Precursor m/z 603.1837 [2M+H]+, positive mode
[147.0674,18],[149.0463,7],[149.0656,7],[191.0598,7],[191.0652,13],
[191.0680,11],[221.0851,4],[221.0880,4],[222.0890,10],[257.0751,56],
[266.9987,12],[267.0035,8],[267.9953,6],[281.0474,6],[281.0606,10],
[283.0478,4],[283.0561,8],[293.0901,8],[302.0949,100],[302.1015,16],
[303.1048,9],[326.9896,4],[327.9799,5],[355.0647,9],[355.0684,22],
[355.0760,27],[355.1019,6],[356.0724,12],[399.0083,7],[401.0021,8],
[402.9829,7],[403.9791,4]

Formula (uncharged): C15H15N3O2S. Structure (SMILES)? O=C1CCC(C(=O)Nc2nc(Cc3ccccc3)cs2)N1. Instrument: Bruker timsTOF Pro 2. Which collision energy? 40 eV. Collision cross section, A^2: 231.6.
